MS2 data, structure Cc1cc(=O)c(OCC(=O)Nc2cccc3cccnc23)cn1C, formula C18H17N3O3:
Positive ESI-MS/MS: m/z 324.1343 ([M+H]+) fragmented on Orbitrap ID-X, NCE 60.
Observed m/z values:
122.0599 4
152.0705 100
155.0603 2
157.0760 6
180.0656 9
185.0710 19
